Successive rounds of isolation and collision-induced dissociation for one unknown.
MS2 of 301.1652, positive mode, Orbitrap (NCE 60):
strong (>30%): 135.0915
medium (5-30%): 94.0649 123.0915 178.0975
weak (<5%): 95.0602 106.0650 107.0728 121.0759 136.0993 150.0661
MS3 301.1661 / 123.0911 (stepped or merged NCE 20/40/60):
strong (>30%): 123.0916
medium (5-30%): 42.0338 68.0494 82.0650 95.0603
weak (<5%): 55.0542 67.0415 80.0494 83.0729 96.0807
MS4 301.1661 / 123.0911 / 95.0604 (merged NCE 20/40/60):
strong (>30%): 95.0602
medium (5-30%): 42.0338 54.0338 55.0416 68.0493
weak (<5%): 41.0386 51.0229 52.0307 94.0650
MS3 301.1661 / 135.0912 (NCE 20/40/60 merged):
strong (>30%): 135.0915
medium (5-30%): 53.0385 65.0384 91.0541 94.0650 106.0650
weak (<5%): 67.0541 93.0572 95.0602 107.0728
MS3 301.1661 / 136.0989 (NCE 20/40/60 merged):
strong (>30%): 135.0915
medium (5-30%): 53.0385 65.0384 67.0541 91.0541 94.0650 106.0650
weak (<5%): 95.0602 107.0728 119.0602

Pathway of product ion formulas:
C16H21N4O2+, minus C9H10N2O2 gives C7H11N2+, minus C2H4 gives C5H7N2+
C16H21N4O2+, minus C8H10N2O2 gives C8H11N2+
C16H21N4O2+, minus C8H9N2O2 gives C8H12N2+
Adduct: [M+H]+
Formula: C16H20N4O2
Smiles: Cn1nc2c(c1CNC(=O)c1noc3c1CCCC3)CCC2
